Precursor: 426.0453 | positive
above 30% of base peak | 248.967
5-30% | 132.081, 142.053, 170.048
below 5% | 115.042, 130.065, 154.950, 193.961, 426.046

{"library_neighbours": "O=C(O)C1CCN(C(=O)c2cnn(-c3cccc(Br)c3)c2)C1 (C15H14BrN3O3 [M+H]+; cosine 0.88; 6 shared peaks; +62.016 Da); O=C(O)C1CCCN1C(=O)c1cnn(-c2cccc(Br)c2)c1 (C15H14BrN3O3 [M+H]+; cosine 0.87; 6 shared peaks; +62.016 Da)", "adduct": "[M+H]+", "neutral_mass": "425.0375", "formula": "C20H16BrN3O3", "fragments": "248.967 C10H6BrN2O+; 170.048 C10H6N2O+; 142.053 C9H6N2+; 132.081 C9H10N+; 115.042 C8H5N+", "smiles": "O=C(O)C1Cc2ccccc2CN1C(=O)c1cnn(-c2ccc(Br)cc2)c1", "instrument": "Bruker timsTOF Pro 2", "collision_energy": "stepped 20/40/60 eV", "ccs": "195.7"}
